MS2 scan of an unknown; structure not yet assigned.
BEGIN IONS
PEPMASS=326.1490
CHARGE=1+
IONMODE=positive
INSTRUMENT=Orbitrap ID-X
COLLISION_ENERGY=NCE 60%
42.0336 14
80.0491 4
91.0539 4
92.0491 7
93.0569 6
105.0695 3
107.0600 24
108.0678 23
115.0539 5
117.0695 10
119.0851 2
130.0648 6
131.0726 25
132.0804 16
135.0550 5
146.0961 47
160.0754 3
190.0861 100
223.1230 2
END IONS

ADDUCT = [M+H]+
PRECURSOR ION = C18H20N3O3+
FRAGMENTS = 190.0861 C11H12NO2+; 146.0961 C10H12N+; 131.0726 C9H9N+; 108.0678 C6H8N2+; 107.0600 C6H7N2+
FORMULA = C18H19N3O3
RDBE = 11
SMILES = COC(=O)N1CCc2ccccc2C1C(=O)NCc1ccncc1
